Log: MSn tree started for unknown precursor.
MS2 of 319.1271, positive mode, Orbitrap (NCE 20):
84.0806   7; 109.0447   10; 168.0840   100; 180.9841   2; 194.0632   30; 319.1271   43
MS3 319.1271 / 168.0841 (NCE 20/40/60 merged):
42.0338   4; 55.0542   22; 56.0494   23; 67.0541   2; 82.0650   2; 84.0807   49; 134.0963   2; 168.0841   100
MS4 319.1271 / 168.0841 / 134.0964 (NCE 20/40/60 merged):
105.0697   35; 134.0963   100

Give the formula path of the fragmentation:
C17H20FN2OS+, minus C8H6FNO gives C9H14NS+, minus H2S gives C9H12N+
ADDUCT: [M+H]+
FORMULA: C17H19FN2OS
SMILES: O=C(NCc1ccc(F)cc1)N1CCC(c2cccs2)CC1
